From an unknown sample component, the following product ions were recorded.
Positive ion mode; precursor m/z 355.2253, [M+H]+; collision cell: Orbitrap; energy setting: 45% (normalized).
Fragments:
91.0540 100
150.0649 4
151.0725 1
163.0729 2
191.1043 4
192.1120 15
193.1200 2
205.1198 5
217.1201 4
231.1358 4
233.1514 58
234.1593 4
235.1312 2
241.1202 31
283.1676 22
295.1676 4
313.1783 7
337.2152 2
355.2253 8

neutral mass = 354.2168
precursor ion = C19H27N6O+
fragments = 241.1202 C12H13N6+, 233.1514 C11H17N6+, 91.0540 C7H7+
diagnostic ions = 91.0540 = benzyl/tropylium
formula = C19H26N6O
rdbe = 10
class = Organoheterocyclic compounds > Imidazopyrimidines > Purines and purine derivatives
np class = Alkaloids / Pseudoalkaloids
groups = alcohol; aniline nitrogen; benzene ring; imidazole; pyrimidine
smiles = C(Nc1nc(NC(CC)CO)nc2c1ncn2C(C)C)c1ccccc1
name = roscovitine
reported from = Ophioparma ventosa
